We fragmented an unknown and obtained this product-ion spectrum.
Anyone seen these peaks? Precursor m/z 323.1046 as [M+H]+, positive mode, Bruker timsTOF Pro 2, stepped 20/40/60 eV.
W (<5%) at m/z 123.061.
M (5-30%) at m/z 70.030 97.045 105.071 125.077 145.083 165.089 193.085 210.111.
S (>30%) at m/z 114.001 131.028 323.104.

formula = C13H17F3N2O2S
name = N-[(2-oxo-2,3-dihydro-1,3-thiazol-4-yl)methyl]-2-[4-(trifluoromethyl)cyclohexyl]acetamide
smiles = O=C(CC1CCC(C(F)(F)F)CC1)NCc1csc(=O)[nH]1
